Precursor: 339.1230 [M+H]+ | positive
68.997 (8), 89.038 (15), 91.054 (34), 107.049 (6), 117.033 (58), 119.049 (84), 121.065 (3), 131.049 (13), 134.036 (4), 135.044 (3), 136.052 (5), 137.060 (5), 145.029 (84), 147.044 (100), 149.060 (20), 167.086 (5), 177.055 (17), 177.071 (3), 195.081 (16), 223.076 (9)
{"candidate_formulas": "C20H18O5 (+0.9 ppm), C13H23F5S2 (-1.2 ppm), C14H11FN10 (+1.5 ppm), C15H19ClN4O3 (+3.4 ppm); 36 CHNOPSFCl formulas within 5 ppm", "formula": "C20H18O5", "rdbe": "12", "class": "Diarylheptanoids / Linear diarylheptanoids", "np_class": "Shikimates and Phenylpropanoids / Diarylheptanoids", "smiles": "COc1cc(C=CC(=O)CC(=O)C=Cc2ccc(O)cc2)ccc1O", "name": "Demethoxycurcumin", "main_genus": "Curcuma", "instrument": "Orbitrap ID-X", "collision_energy": "NCE 60"}
